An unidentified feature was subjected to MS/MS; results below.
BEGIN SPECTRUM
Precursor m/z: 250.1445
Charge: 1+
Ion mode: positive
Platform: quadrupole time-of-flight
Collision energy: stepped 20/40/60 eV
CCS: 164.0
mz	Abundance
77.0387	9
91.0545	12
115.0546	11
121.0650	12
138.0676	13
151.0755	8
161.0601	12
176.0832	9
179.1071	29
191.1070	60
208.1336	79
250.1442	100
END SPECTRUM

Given [M+H]+, one obtains M = 250.1445 - 1.0073 = 249.1372 Da.
Within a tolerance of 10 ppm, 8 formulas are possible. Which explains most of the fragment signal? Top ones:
C14H19NO3 +2.9 ppm, 100%
C8H20N5O2P +7.1 ppm, 87%
C7H16FN7O2 +9.1 ppm, 92%
Looks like C14H19NO3 is the answer: fragments fit, +2.9 ppm, RDBE 6.
Fragment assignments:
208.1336 C12H18NO2+, loss of ketene (C2H2O)
191.1070 C12H15O2+, loss of C2H5NO
179.1071 C11H15O2+, loss of C3H5NO
161.0601 C10H9O2+, loss of C4H11NO
138.0676 C8H10O2+, loss of C6H10NO
121.0650 C8H9O+, loss of C6H11NO2
115.0546 C9H7+, loss of C5H13NO3
91.0545 C7H7+, loss of C7H13NO3; benzyl/tropylium
77.0387 C6H5+, loss of C8H15NO3; phenyl
Substructure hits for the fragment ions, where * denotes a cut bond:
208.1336 *N1CCC(c2cc(OC)cc(OC)c2)C1
191.1070 *CCC(C*)c1cc(OC)cc(OC)c1
138.0676 *c1cc(OC)cc(OC)c1
Our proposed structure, COc1cc(OC)cc(C2CCN(C(C)=O)C2)c1, matches the formula C14H19NO3.
